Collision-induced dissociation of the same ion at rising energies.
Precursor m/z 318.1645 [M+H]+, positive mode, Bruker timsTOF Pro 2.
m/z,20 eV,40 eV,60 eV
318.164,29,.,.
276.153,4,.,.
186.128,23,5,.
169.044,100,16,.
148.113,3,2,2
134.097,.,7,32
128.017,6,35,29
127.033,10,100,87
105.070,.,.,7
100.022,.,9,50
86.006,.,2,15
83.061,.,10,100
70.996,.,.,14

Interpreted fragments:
169.044 C7H9N2OS+, 134.097 C9H12N+, 127.033 C5H7N2S+, 100.022 C4H6NS+, 86.006 C3H4NS+
Chemical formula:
C17H23N3OS
Please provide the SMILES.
CCN(Cc1csc(N(C)C(C)=O)n1)c1cc(C)ccc1C
